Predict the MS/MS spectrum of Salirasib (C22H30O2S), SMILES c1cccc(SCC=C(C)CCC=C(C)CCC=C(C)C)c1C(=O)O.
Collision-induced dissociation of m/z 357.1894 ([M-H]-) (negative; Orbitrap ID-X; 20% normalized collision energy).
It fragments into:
109.0113	58
151.9933	23
153.0011	100
163.0582	10
313.1985	15
357.1879	56
